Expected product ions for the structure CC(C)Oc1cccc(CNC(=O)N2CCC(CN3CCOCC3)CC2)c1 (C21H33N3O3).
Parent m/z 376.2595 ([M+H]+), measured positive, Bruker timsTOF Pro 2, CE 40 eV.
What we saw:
98.097 ... 100 C6H12N+; 100.076 ... 38 C5H10NO+
107.050 ... 19 C7H7O+; 124.076 ... 5 C7H10NO+
126.092 ... 4 C7H12NO+; 149.097 ... 19 C10H13O+
211.145 ... 19 C11H19N2O2+; 246.186 ... 2
CCS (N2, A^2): 186.8
